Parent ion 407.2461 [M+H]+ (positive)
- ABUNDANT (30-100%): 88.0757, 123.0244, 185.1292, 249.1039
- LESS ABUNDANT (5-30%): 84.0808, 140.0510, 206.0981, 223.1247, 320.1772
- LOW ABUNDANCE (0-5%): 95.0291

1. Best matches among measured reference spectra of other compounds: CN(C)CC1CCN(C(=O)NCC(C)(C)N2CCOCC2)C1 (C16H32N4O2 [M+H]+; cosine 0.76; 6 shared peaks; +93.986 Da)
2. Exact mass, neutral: 406.2380
3. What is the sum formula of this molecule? C21H31FN4O3
4. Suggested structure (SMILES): CC(C)(CNC(=O)N1CCC(NC(=O)c2ccc(F)cc2)CC1)N1CCOCC1
5. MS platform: Bruker timsTOF Pro 2
6. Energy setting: 40 eV
7. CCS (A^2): 195.0
